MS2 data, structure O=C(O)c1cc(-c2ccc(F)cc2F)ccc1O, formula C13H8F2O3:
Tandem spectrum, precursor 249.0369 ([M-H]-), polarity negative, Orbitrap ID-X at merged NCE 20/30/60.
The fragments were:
```
205.0461 ... 100 "C12H7F2O-"
249.0359 ... 50 "C13H7F2O3-"
157.0451 ... 7 "C11H6F-"
185.0398 ... 5 "C12H6FO-"
93.0340 ... 3 "C6H5O-"
151.0357 ... 3
179.0305 ... 2
165.0337 ... 2 "C12H5O-"
```
